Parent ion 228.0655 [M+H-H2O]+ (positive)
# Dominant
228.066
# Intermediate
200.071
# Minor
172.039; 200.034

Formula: C13H11NO4
Precursor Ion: C13H10NO3+
Fragments: 200.071 C12H10NO2+
Smiles: O=C(O)c1c[nH]cc1-c1ccc2c(c1)OCCO2
Instrument: Orbitrap ID-X
Collision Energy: NCE 20%
